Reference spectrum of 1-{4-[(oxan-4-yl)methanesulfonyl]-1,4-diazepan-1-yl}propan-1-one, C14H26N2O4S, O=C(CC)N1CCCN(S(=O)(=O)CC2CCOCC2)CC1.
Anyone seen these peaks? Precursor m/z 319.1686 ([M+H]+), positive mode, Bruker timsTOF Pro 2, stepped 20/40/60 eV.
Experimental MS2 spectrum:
Big peaks (> 30 %): 263.143 [C11H23N2O3S+] / 319.169 [C14H27N2O4S+]
Mid-size peaks (5–30 %): 81.070 [C6H9+] / 163.043 [C6H11O3S+]
Small peaks (≤ 5 %): 79.055 [C6H7+] / 101.108 [C5H13N2+]
